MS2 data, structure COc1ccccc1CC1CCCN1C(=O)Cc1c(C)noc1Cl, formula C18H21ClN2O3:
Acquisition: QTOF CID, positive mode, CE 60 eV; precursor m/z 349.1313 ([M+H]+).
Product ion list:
65.0388,4 [C5H5+] 75.9951,7 [C2H3ClN+] 77.0387,3 [C6H5+] 91.0544,100 [C7H7+] 93.0700,5 [C7H9+] 121.0651,17 [C8H9O+] 128.0622,3 [C10H8+] 130.0055,3 [C5H5ClNO+] 145.0651,4 [C10H9O+] 146.0719,3 147.0805,3 [C10H11O+] 160.0885,3
CCS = 175.6
